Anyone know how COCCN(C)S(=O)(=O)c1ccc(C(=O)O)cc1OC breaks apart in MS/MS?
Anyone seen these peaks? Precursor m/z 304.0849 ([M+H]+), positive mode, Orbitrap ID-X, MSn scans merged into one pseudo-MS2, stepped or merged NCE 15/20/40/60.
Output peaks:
62.0184	20
64.0142	19
65.0384	66
67.0541	28
77.0385	21	C6H5+
79.0541	47	C6H7+
95.0490	65	C6H7O+
121.0282	17	C7H5O2+
135.0440	9	C8H7O2+
167.0339	24
215.0010	34	C8H7O5S+
233.0115	38
272.0588	100	C11H14NO5S+
304.0850	12	C12H18NO6S+
